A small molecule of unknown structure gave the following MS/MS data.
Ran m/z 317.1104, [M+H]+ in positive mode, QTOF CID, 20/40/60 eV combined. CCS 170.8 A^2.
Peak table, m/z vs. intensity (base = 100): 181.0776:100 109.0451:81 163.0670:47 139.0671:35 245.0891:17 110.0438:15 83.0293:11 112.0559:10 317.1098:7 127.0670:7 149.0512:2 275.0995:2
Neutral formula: C17H14F2N2O2. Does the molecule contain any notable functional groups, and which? amide, lactam, benzene ring, aryl fluoride. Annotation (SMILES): O=C1CCN(C(=O)Cc2cccc(F)c2)c2ccc(F)cc2N1.
